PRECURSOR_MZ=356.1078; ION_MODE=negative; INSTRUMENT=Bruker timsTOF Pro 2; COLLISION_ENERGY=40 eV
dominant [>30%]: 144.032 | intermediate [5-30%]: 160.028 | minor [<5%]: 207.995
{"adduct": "[M-H]-", "neutral_mass": "357.1147", "formula": "C18H19N3O3S", "fragments": "144.032 C8H4N2O-", "smiles": "c1(S(=O)(=O)Nc2ccc(CCCC)cc2)ccc2[nH]c(=O)cnc2c1"}
